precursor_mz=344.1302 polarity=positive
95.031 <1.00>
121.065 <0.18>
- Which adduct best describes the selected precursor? [M+H]+
- Monoisotopic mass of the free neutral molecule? 343.1220
- Assigned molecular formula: C19H18FNO4
- What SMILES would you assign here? Cc1cc(CNC(=O)C2(C(=O)O)CC2)ccc1Oc1ccc(F)cc1
- Instrument: Bruker timsTOF Pro 2
- CE: 60 eV
- CCS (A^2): 270.9
